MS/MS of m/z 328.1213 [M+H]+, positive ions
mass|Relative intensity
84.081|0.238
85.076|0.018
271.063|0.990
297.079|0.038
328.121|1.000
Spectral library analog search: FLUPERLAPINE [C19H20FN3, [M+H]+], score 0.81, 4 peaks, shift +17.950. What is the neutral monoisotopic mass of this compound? 327.1138. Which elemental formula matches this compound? C18H18ClN3O. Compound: loxapine. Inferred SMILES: CN1CCN(C2=Nc3ccccc3Oc3ccc(Cl)cc32)CC1. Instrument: Orbitrap ID-X. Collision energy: 20% (normalized).
